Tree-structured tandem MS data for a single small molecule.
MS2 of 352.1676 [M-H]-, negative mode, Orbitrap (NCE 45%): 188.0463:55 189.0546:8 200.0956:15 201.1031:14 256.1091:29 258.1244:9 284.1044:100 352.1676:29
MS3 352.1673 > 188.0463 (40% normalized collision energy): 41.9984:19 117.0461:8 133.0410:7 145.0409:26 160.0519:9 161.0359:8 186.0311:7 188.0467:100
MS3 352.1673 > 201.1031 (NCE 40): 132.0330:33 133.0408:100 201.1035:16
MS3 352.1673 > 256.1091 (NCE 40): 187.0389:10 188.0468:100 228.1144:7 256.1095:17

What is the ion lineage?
C20H22N3O3- -(C11H16O)-> C9H6N3O2-
C20H22N3O3- -(C8H9NO2)-> C12H13N2O-
C20H22N3O3- -(C6H8O)-> C14H14N3O2-
Question: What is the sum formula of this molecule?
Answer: C20H23N3O3
Question: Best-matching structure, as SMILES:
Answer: Cc1ccoc1CN(C)C(=O)c1ccc2c(c1)[nH]c(=O)n2C1CCCC1
